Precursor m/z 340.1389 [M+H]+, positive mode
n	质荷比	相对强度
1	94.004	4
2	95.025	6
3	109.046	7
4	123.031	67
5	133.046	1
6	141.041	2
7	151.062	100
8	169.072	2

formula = C15H16F3N5O
fragments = 151.062 C6H7N4O+; 123.031 C4H3N4O+; 94.004 C3N3O+
groups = amide; benzene ring; trifluoromethyl
smiles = O=C(NC(Cc1ccccc1)C(F)(F)F)c1nc2n(n1)CCCN2
instrument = Bruker timsTOF Pro 2
collision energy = 60 eV
ccs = 178.9
